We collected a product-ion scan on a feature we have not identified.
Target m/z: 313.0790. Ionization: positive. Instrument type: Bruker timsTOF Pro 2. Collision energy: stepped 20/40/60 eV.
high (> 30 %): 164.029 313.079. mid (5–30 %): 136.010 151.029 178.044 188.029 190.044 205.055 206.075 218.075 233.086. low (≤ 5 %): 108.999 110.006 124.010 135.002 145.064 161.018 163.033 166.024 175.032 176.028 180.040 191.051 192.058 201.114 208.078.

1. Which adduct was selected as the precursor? [M+H]+
2. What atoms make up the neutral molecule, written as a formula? C12H16N4O2S2
3. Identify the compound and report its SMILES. CS(=O)(=O)NC1CCN(c2ncnc3sccc23)CC1
